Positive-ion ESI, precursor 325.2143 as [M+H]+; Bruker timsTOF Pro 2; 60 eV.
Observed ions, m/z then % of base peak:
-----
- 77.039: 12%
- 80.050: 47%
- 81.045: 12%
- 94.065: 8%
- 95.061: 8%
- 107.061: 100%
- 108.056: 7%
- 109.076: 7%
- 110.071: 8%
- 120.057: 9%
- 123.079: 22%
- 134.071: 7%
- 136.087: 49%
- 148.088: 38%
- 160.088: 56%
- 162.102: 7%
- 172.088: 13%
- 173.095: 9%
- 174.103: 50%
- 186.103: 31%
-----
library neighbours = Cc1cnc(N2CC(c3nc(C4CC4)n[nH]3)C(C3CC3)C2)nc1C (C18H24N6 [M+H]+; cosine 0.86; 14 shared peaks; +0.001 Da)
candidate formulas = C15H33FN2S2 (+0.3 ppm), C18H24N6 (+2.4 ppm), C17H31F3S (-8.7 ppm); 24 CHNOPSFCl formulas within 10 ppm
formula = C18H24N6
fragments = 174.103 C10H12N3+, 160.088 C9H10N3+, 107.061 C6H7N2+
groups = pyrrolidine
smiles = C1CC1C1CN(c2nc(C)cnc2C)CC1c1nc(C2CC2)n[nH]1
name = 3-[(3R,4R)-3-cyclopropyl-4-(3-cyclopropyl-1H-1,2,4-triazol-5-yl)pyrrolidin-1-yl]-2,5-dimethylpyrazine
